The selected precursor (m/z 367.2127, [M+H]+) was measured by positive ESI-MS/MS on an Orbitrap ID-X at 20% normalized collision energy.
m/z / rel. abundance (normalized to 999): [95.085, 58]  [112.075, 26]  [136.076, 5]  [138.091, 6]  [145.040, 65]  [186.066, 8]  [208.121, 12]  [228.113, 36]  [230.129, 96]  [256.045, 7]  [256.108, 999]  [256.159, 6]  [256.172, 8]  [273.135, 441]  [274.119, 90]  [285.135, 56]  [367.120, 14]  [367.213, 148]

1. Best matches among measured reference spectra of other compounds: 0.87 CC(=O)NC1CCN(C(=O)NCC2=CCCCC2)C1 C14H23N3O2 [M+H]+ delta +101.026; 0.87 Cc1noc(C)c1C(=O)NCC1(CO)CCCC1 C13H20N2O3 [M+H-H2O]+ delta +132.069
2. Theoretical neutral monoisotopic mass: 366.2056
3. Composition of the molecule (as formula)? C21H26N4O2
4. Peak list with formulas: 273.135 C14H17N4O2+; 256.108 C14H14N3O2+; 230.129 C13H16N3O+; 145.040 C8H5N2O+; 95.085 C7H11+
5. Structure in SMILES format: O=C(NCCC1=CCCC1)N1CCC(c2nc(-c3ccccc3)no2)CC1
6. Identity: N-[2-(cyclopent-1-en-1-yl)ethyl]-4-(3-phenyl-1,2,4-oxadiazol-5-yl)piperidine-1-carboxamide
